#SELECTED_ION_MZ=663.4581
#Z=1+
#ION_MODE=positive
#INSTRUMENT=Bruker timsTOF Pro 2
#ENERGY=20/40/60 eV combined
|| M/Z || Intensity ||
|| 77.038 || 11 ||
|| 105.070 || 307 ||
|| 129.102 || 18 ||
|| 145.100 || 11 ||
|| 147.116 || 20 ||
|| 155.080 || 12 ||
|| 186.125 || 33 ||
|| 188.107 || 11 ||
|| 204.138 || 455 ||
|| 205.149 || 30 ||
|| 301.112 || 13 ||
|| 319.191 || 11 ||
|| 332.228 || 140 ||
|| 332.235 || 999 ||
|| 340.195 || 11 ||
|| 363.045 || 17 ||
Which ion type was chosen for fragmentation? [2M+H]+. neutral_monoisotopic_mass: 331.2260. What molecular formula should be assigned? C19H29N3O2. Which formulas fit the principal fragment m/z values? 332.235 C19H30N3O2+, 204.138 C13H18NO+, 186.125 C8H16N3O2+, 105.070 C8H9+. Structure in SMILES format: CCC(Cc1ccc(C)cc1)N(C)C(=O)NC1CCC(=O)N(C)C1.
